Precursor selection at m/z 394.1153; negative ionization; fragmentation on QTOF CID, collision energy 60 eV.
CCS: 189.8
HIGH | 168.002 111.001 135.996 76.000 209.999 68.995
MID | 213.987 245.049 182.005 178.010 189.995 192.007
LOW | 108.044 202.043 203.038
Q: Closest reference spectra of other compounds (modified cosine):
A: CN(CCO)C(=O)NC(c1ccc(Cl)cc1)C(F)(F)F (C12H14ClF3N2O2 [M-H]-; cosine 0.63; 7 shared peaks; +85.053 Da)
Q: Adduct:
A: [M+HCOO]-
Q: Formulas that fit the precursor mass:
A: C15H19ClF3N3O (+0.6 ppm), C14H19F3N3O2P (+1.1 ppm), C13H18F3N5OS (-3.8 ppm), C9H22Cl2FN7O2 (-7.2 ppm), C21H19NO2S (+9.9 ppm); 78 CHNOPSFCl formulas within 10 ppm
Q: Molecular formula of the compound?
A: C15H19ClF3N3O
Q: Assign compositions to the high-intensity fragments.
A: 245.049 C13H10ClN2O-; 178.010 C9H2F2NO-; 168.002 C8H4ClFN-; 135.996 C7H3ClN-; 108.044 C6H6NO-; 76.000 C2F2N-; 68.995 CF3-
Q: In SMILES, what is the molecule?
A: C1CC(NC(=O)NC(c2ccc(Cl)cc2)C(F)(F)F)CCN1C
